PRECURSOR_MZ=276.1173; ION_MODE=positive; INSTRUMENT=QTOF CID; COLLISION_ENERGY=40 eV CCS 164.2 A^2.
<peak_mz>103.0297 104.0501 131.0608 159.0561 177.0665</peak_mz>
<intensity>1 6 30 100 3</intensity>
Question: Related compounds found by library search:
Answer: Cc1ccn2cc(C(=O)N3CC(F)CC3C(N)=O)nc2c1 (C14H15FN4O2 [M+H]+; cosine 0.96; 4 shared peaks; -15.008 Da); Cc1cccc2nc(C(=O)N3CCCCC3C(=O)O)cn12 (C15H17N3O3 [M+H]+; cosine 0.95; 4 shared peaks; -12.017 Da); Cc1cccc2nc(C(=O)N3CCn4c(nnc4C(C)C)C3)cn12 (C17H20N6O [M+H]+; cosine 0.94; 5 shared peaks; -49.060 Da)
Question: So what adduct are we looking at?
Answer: [M+H]+
Question: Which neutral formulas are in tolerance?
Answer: C14H17N3OS (+2.9 ppm), C11H21N3OS2 (-9.4 ppm), C6H16ClF2N7O (+9.9 ppm); 26 CHNOPSFCl formulas within 10 ppm
Question: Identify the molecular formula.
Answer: C14H17N3OS
Question: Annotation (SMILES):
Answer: Cc1cccc2nc(C(=O)N3CCCSCC3)cn12
